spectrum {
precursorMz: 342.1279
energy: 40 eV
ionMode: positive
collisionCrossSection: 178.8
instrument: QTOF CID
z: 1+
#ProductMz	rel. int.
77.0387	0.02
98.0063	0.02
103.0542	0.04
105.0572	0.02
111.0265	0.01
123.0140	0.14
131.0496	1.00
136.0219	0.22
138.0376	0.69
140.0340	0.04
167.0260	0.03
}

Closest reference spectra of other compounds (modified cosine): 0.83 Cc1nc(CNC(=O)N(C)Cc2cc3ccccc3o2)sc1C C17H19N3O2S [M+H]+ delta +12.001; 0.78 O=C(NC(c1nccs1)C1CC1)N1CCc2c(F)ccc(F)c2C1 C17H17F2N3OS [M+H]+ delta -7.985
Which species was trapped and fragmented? [M+H]+
What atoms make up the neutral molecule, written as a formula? C18H19N3O2S
Assigned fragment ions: 138.0376 C7H8NS+, 136.0219 C7H6NS+, 131.0496 C9H7O+, 123.0140 C6H5NS+, 103.0542 C8H7+
Structure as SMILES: CN(Cc1cc2ccccc2o1)C(=O)NC(c1nccs1)C1CC1
